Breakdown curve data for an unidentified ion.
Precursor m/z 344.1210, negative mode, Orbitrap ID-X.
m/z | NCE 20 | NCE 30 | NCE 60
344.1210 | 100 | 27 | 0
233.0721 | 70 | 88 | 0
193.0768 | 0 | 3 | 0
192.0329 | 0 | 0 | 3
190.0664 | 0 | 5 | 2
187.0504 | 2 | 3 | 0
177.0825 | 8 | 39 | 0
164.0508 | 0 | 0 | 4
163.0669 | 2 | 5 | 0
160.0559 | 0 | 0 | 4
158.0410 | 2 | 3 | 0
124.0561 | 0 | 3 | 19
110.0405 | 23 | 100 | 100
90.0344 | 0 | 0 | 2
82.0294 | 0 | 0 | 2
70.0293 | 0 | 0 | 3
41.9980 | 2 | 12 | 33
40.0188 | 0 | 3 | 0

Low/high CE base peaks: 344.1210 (C18H16F2N3O2-) / 110.0405 (C6H5FN-).
1. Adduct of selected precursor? [M-H]-
2. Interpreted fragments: 177.0825 C10H10FN2-, 124.0561 C7H7FN-, 110.0405 C6H5FN-, 41.9980 CNO-
3. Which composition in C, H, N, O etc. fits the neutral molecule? C18H17F2N3O2
4. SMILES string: Cc1cc(N2CCC(NC(=O)Nc3ccc(F)cc3)C2=O)ccc1F
5. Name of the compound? 3-[1-(4-FLUORO-3-METHYLPHENYL)-2-OXOPYRROLIDIN-3-YL]-1-(4-FLUOROPHENYL)UREA
